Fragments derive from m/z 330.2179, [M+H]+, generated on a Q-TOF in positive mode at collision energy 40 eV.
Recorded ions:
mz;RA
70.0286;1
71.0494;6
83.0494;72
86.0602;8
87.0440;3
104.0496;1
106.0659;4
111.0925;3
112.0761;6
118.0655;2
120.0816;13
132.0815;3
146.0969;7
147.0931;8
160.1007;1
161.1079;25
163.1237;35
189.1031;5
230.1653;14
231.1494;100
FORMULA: C19H27N3O2
SMILES: C1CN(c2ccccc2)CCN1C(=O)CCCNC(=O)C1CC1C
